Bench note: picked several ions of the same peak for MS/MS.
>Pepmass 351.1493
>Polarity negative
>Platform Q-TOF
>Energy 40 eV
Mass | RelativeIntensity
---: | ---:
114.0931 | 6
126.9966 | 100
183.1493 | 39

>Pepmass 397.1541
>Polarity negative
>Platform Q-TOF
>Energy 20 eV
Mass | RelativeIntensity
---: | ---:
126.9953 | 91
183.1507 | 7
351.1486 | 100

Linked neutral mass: 352.1566 from 351.1493 as [M-H]-, 352.1559 from 397.1541 as [M+HCOO]-
Provide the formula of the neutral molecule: C18H25ClN2O3
Peak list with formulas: from the [M+HCOO]- precursor, 351.1486 C18H24ClN2O3-, 183.1507 C10H19N2O-, 126.9953 C6H4ClO-
Output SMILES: CC(C)CNC(=O)C1CCCN(C(=O)COc2ccc(Cl)cc2)C1
